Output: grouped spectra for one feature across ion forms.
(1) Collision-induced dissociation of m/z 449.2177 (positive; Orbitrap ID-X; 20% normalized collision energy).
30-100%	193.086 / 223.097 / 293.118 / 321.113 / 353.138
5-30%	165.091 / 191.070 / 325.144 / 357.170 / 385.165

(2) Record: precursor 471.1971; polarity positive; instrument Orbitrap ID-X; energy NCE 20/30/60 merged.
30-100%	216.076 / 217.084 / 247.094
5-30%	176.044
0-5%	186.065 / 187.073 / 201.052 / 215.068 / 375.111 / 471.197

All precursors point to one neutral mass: 448.2104 from 449.2177 as [M+H]+; 448.2079 from 471.1971 as [M+Na]+.
Suggest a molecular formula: C24H32O8
What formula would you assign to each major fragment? from the [M+Na]+ precursor, 247.094 C12H16NaO4+; 217.084 C11H14NaO3+; 216.076 C11H13NaO3+; 187.073 C10H12NaO2+; 176.044 C8H9NaO3+
Likely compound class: Organooxygen compounds
Annotated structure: C=CCC12C=C(OC)C(=O)C(OC)(OC)C1C1C(C=CC)=CC2(OC)C(=O)C1(OC)OC
Name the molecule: Isoasatone A
